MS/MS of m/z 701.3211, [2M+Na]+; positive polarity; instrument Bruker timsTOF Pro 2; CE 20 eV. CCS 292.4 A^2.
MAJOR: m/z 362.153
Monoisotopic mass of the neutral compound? 339.1646. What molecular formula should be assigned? C18H23F2NO3. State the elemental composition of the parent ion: C36H46F4N2NaO6+. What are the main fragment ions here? 362.153 C18H23F2NNaO3+.
